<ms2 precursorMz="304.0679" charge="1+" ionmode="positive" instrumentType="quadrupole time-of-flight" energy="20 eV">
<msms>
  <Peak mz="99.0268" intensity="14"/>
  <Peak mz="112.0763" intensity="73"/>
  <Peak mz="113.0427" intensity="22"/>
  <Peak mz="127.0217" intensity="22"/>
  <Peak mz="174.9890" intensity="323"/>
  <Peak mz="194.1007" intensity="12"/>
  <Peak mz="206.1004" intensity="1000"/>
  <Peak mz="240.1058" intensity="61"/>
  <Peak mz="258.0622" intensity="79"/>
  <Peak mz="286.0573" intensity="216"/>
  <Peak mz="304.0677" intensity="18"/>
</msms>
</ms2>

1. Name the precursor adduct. [M+H]+
2. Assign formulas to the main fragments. 286.0573 C12H16NO3S2+, 258.0622 C11H16NO2S2+, 174.9890 C6H7O2S2+
3. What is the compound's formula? C12H17NO4S2
4. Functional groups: carboxylic acid, sulfonamide, pyrrolidine, thiophene
5. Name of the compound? rac-(3R,4R)-1-[(5-ethylthiophen-2-yl)sulfonyl]-4-methylpyrrolidine-3-carboxylic acid
6. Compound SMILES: C1(C)CN(S(=O)(=O)c2ccc(CC)s2)CC1C(=O)O
